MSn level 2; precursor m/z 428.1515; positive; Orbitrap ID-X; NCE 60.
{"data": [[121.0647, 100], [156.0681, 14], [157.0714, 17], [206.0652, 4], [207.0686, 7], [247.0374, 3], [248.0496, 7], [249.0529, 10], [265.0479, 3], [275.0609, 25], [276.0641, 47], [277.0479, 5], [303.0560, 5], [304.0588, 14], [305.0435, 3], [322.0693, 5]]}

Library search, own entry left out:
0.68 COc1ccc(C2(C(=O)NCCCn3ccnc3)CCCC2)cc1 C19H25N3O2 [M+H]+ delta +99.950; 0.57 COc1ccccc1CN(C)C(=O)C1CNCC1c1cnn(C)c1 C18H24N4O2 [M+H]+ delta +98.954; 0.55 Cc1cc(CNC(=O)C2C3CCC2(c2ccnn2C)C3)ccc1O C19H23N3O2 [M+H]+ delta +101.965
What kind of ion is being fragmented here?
[M+H]+
Neutral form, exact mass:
427.1453
Neutral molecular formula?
C23H25NO5S
Structure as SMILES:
COc1ccc(CN(C(=O)Cc2cccs2)c2cc(OC)c(OC)c(OC)c2)cc1
Name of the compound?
VII-31
